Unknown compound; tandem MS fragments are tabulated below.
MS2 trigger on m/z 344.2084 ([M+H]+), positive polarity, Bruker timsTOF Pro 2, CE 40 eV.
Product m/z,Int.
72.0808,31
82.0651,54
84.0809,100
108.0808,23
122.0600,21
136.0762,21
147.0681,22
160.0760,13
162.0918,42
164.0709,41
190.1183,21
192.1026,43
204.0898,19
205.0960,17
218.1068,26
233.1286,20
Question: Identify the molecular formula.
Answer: C18H25N5O2
Question: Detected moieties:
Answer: amide, secondary amine, benzene ring, piperidine
Question: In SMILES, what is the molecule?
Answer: C1CC(n2nnc(C(=O)Nc3ccc(OCC)c(C)c3)c2C)CCN1
